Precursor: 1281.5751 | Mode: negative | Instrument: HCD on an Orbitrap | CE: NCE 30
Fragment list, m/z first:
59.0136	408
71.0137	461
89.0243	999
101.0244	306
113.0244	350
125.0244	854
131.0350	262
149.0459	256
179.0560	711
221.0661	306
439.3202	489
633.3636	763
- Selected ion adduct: [M-H]-
- What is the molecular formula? C59H94O30
- Canonical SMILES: CC1(C)CCC2(C(=O)OC3OC(COC4OC(COC5OC(CO)C(O)C(O)C5O)C(O)C(O)C4O)C(O)C(OC4OC(CO)C(O)C(O)C4O)C3O)C(O)CC3(C)C(=CCC4C5(C)CCC(OC6OCC(O)C(O)C6O)C(C)(C(=O)O)C5CCC43C)C2C1
- Taxonomic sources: Saponaria officinalis
